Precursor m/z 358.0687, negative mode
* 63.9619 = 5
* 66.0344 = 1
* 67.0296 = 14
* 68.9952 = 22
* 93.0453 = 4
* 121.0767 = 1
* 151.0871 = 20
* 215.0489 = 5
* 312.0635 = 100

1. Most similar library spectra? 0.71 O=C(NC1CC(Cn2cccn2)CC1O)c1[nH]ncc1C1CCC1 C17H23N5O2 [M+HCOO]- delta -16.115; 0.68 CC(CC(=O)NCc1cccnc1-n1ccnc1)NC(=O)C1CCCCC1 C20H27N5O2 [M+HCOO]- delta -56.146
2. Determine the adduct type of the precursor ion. [M+HCOO]-
3. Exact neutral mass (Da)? 313.0708
4. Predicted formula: C10H14F3N3O3S
5. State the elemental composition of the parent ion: C11H15F3N3O5S-
6. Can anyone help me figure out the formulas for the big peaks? 312.0635 C10H13F3N3O3S-; 151.0871 C8H11N2O-; 68.9952 CF3-; 67.0296 C3H3N2-; 63.9619 O2S-
7. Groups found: sulfonamide; pyrazole; trifluoromethyl
8. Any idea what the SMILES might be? O=S(=O)(NCC(F)(F)F)c1cnn(C2CCOCC2)c1
9. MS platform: Orbitrap ID-X
10. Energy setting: stepped or merged NCE 15/20/60
